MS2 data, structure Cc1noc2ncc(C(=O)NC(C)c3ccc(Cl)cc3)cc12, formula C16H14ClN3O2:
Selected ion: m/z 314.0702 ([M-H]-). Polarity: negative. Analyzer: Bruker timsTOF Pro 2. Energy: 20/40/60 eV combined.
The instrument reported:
# HIGH, 30-100%
314.0702,118.0178,273.0447
# MID, 5-30%
146.0122,133.0413,134.0119,180.0220,284.0237,135.0193,89.0143
# LOW, 0-5%
111.0005,91.0061
